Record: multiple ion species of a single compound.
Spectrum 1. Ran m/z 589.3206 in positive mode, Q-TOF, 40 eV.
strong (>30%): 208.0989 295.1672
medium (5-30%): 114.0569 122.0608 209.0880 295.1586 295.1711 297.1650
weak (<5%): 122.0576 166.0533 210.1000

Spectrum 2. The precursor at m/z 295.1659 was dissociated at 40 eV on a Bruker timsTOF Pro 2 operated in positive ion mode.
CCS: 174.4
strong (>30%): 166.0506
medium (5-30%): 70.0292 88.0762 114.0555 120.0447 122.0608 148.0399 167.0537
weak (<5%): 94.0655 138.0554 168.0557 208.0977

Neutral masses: 294.1567 from 589.3206 as [2M+H]+; 294.1586 from 295.1659 as [M+H]+.
Question: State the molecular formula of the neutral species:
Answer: C15H22N2O4
Question: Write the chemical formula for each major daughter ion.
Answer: from the [M+H]+ precursor, 166.0506 C8H8NO3+, 122.0608 C7H8NO+, 114.0555 C5H8NO2+, 88.0762 C4H10NO+, 70.0292 C3H4NO+
Question: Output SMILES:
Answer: Cc1[nH]c(C(=O)N2CCOCC2)c(C)c1C(=O)OC(C)C
Question: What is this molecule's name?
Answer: propan-2-yl 2,4-dimethyl-5-(morpholine-4-carbonyl)-1H-pyrrole-3-carboxylate
